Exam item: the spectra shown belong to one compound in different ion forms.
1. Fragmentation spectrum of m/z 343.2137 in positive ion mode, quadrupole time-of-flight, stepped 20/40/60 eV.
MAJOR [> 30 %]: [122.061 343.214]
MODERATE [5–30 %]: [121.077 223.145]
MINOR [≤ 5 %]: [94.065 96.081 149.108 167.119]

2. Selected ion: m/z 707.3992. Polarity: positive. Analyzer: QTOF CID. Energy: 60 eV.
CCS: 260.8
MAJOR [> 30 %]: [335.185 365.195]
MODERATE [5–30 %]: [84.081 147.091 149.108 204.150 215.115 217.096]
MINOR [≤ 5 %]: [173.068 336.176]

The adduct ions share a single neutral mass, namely 342.2064 from 343.2137 as [M+H]+; 342.2050 from 707.3992 as [2M+Na]+.
{"formula": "C19H26N4O2", "fragments": "from the [M+H]+ precursor, 122.061 C7H8NO+, 121.077 C7H9N2+, 94.065 C6H8N+", "smiles": "CCN(C(=O)c1ccn(C)c1C)C1CN(C(=O)c2ccn(C)c2C)C1"}
